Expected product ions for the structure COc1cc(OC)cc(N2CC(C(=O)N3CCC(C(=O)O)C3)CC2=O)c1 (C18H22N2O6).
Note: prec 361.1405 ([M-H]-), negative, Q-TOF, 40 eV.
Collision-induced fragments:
# tall
152.072 [C8H10NO2-] / 98.024 [C4H4NO2-]
# medium
114.055 [C5H8NO2-] / 82.029 [C4H4NO-]
# short
124.076 [C7H10NO-] / 70.029 [C3H4NO-]
